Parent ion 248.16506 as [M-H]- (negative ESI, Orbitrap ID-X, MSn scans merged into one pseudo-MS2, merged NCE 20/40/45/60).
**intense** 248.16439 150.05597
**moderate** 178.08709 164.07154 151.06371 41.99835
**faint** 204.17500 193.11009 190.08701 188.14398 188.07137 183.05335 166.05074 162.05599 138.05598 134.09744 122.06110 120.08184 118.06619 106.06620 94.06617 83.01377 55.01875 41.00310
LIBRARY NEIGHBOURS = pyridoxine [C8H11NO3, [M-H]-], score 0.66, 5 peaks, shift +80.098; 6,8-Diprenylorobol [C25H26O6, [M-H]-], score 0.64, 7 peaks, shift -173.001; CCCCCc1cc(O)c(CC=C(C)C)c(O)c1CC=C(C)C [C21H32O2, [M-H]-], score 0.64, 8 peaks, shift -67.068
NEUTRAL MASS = 249.1729
CANDIDATE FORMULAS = C10H24ClN5 (+1.3 ppm), C15H23NO2 (-2.2 ppm), C8H20FN7O (+4.0 ppm); 4 CHNOPSFCl formulas within 5 ppm
FORMULA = C15H23NO2
FRAGMENTS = 178.08709 C10H12NO2-, 151.06371 C8H9NO2-, 150.05597 C8H8NO2-
SMILES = CCCCc1c(CC=C(C)C)[nH]c(O)c(C)c1=O
